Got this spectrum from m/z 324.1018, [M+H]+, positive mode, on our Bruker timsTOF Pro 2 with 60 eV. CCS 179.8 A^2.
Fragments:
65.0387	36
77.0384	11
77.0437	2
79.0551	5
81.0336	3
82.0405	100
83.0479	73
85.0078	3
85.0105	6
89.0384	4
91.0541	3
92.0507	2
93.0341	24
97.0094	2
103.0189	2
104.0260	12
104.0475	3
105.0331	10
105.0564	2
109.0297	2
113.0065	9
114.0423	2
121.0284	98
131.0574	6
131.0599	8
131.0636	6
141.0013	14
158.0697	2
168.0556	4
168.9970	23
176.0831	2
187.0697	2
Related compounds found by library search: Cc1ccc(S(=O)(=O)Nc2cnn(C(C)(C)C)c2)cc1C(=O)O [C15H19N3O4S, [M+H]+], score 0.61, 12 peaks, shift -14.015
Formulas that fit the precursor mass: C14H17N3O4S (+1.7 ppm), C15H13N7S (-2.4 ppm), C14H17F4NOS (-6.7 ppm), C14H18ClN5S (-8.1 ppm); 63 CHNOPSFCl formulas within 10 ppm
Molecular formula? C14H17N3O4S
Determine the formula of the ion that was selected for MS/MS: C14H18N3O4S+
What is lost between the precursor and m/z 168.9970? C7H13N3O
What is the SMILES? c1c(NS(=O)(=O)c2ccc(C(=O)O)cc2)cnn1C(C)(C)C
